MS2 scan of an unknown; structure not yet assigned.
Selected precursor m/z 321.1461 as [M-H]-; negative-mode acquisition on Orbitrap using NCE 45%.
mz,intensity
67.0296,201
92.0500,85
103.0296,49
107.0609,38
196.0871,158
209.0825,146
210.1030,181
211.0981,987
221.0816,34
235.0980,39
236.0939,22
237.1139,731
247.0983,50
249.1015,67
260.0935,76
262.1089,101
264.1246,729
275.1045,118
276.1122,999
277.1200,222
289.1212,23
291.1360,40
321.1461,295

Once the [M-H]- adduct is accounted for, M = 321.1461 + 1.0073 = 322.1534 Da.
How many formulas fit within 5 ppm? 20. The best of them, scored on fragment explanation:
C9H22N8O3S -0.6 ppm, 99%
C13H23FN2O6 -2.0 ppm, 91%
C17H18N6O -2.6 ppm, 100%
C11H23ClN6O3 +4.2 ppm, 96%
C14H27FN2OS2 -4.7 ppm, 92%
Looks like C17H18N6O is the answer: fragments fit, -2.6 ppm, RDBE 12.
The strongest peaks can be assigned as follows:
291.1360 C16H15N6-, loss of formaldehyde (CH2O)
277.1200 C15H13N6-, loss of C2H4O
275.1045 C15H11N6-, loss of C2H6O
262.1089 C15H12N5-, loss of C2H5NO
260.0935 C15H10N5-, loss of C2H7NO
211.0981 C12H11N4-, loss of C5H6N2O
209.0825 C12H9N4-, loss of C5H8N2O
196.0871 C12H10N3-, loss of C5H7N3O
67.0296 C3H3N2-, loss of C14H14N4O
Possible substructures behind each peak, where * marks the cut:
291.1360 *Cn1cc(Nc2nc(-c3cccnc3)nc3c2CCC3)cn1
277.1200 *n1cc(Nc2nc(-c3cccnc3)nc3c2CCC3)cn1
275.1045 *n1cc(Nc2nc(-c3cccnc3)nc3c2CCC3)cn1
211.0981 *Nc1nc(-c2cccnc2)nc2c1CCC2
Best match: OCCn1cc(Nc2nc(-c3cccnc3)nc3c2CCC3)cn1 [C17H18N6O]
